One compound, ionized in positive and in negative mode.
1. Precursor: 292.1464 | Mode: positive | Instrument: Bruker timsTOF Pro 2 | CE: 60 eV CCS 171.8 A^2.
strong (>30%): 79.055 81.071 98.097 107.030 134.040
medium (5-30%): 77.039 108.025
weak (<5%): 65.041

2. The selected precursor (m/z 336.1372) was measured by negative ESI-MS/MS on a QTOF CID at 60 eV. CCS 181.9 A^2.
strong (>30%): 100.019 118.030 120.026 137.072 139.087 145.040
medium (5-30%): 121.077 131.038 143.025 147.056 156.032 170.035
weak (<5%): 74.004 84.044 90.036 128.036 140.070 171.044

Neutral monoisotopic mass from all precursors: 291.1391 from 292.1464 as [M+H]+; 291.1390 from 336.1372 as [M+HCOO]-.
formula: C15H18FN3O2
fragments: from the [M+H]+ precursor, 134.040 C8H5FN+; 107.030 C7H4F+; 98.097 C6H12N+; 81.071 C6H9+; 79.055 C6H7+
smiles: N#Cc1ccc(F)c(CNC(=O)NC2CCCCC2O)c1
